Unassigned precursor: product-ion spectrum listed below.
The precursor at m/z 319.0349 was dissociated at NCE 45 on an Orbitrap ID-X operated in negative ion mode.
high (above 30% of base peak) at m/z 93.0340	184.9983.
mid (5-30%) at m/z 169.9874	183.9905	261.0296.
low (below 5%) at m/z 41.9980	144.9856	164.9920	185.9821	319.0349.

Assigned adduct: [M-H]-. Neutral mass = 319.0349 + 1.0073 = 320.0422 Da.
Formula: C15H10F2N2O2S, -2.9 ppm, RDBE 11 (one of 49 candidates at 5 ppm).
Fragment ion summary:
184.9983 C7H3F2N2S-, loss of C8H6O2
183.9905 C7H2F2N2S-, loss of C8H7O2
169.9874 C7H2F2NS-, loss of C8H7NO2
164.9920 C7H2FN2S-, loss of C8H7FO2
93.0340 C6H5O-, loss of C9H4F2N2OS
Structural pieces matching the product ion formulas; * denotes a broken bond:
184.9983 *Nc1nc2c(F)cc(F)cc2s1
183.9905 *Nc1nc2c(F)cc(F)cc2s1
169.9874 *c1nc2c(F)cc(F)cc2s1
93.0340 *Oc1ccccc1
Formula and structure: C15H10F2N2O2S; O=C(COc1ccccc1)Nc1nc2c(F)cc(F)cc2s1
